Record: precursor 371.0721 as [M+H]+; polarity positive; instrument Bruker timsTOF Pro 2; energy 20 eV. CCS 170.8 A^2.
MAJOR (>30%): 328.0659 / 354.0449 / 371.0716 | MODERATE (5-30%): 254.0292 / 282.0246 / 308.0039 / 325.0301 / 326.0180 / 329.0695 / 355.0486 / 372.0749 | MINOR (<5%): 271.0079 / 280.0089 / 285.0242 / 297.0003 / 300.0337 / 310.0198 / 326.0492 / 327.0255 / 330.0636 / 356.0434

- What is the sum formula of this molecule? C14H19BrN4O3
- Output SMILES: CCOC(=O)c1nc(N2CCCN(C(N)=O)CC2)ccc1Br
